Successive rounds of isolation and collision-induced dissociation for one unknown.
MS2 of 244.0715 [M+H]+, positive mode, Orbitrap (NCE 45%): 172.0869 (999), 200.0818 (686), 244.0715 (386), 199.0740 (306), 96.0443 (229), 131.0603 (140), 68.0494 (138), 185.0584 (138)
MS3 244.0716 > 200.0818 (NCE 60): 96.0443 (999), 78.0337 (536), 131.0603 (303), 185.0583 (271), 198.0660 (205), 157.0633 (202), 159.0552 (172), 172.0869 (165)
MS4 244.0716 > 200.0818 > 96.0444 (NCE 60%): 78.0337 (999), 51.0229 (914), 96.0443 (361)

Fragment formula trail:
C12H10N3O3+ -(CO2)-> C11H10N3O+
Formula: C12H9N3O3
Smiles: Cn1c(C(=O)O)cc2c(=O)n3ccccc3nc21
